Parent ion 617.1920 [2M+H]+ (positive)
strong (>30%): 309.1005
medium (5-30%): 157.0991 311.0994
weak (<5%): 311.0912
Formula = C15H17ClN2O3
Fragments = 309.1005 C15H18ClN2O3+; 157.0991 C7H13N2O2+
Smiles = O=C1COC2CCN(C(=O)Cc3ccccc3Cl)CC2N1
Instrument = Bruker timsTOF Pro 2
Collision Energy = 40 eV
Ccs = 217.3
